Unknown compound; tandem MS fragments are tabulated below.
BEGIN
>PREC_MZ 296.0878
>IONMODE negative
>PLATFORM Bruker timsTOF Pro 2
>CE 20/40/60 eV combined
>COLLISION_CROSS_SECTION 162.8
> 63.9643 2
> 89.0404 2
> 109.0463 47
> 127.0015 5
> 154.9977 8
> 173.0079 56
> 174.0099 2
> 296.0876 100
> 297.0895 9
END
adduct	[M-H]-
formula	C13H16FN3O2S
smiles	Cc1cc(F)ccc1S(=O)(=O)Nc1c(C)nn(C)c1C
